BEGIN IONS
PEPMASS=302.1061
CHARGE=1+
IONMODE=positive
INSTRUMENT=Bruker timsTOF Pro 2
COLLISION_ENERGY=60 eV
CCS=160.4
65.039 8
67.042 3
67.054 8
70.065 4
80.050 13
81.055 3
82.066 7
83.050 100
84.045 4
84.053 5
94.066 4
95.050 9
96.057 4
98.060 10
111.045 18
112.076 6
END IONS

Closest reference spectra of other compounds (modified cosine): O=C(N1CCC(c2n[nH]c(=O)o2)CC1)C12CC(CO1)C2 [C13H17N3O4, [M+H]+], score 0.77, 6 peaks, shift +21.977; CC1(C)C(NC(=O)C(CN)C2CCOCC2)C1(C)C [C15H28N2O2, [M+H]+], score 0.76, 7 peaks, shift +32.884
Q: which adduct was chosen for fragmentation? [M+H]+
Exact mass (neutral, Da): 301.0984
Candidate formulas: C13H19NO5S (+1.4 ppm), C11H21F2NO2S2 (+2.1 ppm), C12H20N3O2PS (-8.5 ppm), C13H20ClN3OS (-9.1 ppm), C9H21ClN3O4P (+10.0 ppm); 39 CHNOPSFCl formulas within 10 ppm
Which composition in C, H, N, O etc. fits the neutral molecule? C13H19NO5S
Which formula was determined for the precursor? C13H20NO5S+
What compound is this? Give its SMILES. Cc1cc(S(=O)(=O)N2CCOCC23CCOC3)c(C)o1
